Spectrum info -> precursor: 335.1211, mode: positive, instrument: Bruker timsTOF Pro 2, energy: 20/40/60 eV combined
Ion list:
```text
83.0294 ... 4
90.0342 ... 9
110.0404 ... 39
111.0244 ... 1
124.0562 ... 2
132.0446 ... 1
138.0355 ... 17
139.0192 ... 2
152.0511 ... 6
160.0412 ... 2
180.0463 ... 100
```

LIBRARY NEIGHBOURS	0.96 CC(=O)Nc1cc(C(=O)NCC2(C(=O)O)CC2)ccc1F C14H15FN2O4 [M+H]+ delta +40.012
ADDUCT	[M+H]+
FORMULA	C17H16F2N2O3
FRAGMENTS	152.0511 C8H7FNO+, 138.0355 C7H5FNO+, 110.0404 C6H5FN+, 90.0342 C6H4N+, 83.0294 C5H4F+
RDBE	10
SMILES	c1c(C(=O)Nc2cc(F)ccc2OCC)ccc(F)c1NC(C)=O
